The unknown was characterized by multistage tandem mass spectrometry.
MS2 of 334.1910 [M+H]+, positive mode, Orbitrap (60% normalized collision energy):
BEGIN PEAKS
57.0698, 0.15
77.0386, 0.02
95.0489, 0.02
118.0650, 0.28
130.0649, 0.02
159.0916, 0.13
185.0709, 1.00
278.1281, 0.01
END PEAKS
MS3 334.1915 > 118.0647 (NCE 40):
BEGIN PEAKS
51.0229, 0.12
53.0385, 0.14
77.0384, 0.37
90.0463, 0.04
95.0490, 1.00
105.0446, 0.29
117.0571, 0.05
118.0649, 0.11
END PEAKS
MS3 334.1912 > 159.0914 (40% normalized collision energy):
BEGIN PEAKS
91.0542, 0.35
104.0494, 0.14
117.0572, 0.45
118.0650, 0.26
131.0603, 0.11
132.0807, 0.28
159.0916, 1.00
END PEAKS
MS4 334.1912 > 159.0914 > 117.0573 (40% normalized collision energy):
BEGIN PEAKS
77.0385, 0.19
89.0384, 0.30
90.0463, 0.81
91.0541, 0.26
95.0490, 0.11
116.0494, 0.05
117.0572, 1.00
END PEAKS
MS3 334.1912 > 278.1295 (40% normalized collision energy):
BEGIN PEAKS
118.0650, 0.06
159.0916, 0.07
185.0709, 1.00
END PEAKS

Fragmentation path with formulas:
C21H24N3O+ -(C11H13NO)-> C10H11N2+ -(C2H4N)-> C8H7N+
C21H24N3O+ -(C4H8)-> C17H16N3O+
Question: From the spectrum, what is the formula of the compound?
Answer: C21H23N3O
Question: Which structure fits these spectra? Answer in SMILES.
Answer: Cc1c(C(=O)Nc2ccc(C(C)(C)C)cc2)cnn1-c1ccccc1
